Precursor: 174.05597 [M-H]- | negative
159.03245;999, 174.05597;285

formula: C10H9NO2
fragments: 159.03245 C9H5NO2-
class: Isoquinolines and derivatives / Isoquinolones and derivatives
groups: methoxy, benzene ring, pyridine
name: 4-methoxy-2h-isoquinolin-1-one
smiles: COc1c[nH]c(=O)c2ccccc12
instrument: Orbitrap ID-X
collision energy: 20% (normalized)
